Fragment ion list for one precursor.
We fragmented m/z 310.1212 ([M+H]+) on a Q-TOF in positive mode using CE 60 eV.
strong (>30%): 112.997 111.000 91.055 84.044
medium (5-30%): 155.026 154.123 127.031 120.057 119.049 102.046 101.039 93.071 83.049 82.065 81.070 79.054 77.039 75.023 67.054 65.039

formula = C16H20ClNO3
smiles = CC(Oc1cccc(Cl)c1)C(=O)N1CC2(CCOCC2)C1
